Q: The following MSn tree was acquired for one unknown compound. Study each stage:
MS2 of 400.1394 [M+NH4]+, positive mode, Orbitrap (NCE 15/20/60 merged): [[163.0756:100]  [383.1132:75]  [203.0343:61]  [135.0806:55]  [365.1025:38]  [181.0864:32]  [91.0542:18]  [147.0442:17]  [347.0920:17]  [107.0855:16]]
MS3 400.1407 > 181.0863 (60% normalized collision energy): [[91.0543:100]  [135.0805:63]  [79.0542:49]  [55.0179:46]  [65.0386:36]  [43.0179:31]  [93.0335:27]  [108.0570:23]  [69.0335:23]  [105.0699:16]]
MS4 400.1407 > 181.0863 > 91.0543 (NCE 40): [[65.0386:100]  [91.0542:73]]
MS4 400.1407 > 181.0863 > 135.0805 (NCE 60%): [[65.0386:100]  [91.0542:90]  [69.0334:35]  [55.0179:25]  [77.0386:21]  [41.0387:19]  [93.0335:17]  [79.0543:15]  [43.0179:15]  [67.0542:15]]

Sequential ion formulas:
C21H22NO7+ -(C11H9NO4)-> C10H13O3+ -(C3H6O3)-> C7H7+
C21H22NO7+ -(C11H9NO4)-> C10H13O3+ -(CH2O2)-> C9H11O+
{"formula": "C21H18O7", "class": "Furanocoumarins", "name": "2',3'-Epoxyindicolactone", "smiles": "CC1=CC(CC2(C)OC2COc2c3occc3cc3ccc(=O)oc23)OC1=O"}
